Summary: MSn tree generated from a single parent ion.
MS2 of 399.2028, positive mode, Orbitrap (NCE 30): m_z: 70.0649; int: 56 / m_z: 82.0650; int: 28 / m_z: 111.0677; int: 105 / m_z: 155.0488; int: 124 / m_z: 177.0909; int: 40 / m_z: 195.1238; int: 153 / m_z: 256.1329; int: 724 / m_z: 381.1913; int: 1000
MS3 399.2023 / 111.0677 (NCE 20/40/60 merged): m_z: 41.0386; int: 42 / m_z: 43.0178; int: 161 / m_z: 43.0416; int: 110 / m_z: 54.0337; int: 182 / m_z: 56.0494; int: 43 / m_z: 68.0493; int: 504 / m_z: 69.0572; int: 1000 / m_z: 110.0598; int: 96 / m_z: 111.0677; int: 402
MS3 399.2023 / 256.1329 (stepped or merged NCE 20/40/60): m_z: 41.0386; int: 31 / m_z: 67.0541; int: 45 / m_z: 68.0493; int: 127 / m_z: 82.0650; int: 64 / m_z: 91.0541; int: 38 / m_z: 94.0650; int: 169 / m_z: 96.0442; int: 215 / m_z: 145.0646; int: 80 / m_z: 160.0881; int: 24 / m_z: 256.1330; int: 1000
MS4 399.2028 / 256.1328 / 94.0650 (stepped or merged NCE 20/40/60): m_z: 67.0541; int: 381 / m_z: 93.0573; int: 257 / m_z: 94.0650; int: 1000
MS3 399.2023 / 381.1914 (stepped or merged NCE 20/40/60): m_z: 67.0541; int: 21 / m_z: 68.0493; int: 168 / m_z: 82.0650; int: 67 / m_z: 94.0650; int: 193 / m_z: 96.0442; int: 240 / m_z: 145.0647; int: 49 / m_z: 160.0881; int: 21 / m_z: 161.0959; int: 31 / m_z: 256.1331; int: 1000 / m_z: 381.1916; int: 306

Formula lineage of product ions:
C21H27N4O4+, minus C15H18N3O3 gives C6H9NO+
C21H27N4O4+, minus C5H9N3O2 gives C16H18NO2+, minus C10H10O2 gives C6H8N+
C21H27N4O4+, minus H2O gives C21H25N4O3+
{"adduct": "[M+H]+", "formula": "C21H26N4O4", "smiles": "CC(=O)Nc1cnn(C2CCN(C(=O)COc3cccc4c3OC(C)(C)C4)C2)c1"}
